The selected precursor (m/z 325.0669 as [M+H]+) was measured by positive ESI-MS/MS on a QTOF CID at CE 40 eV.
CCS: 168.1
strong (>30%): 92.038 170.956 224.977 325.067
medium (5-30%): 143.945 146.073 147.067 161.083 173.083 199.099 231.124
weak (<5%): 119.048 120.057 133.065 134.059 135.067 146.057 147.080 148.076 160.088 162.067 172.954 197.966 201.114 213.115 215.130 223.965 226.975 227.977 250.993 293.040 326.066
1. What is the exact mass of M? 324.0586
2. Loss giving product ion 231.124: CH3Br
3. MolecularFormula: C13H17BrN4O
4. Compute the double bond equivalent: 7
5. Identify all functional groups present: methoxy; pyridine; piperidine; aryl bromide
6. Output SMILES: COC1(C)CCN(c2nnc3ccc(Br)cn23)CC1
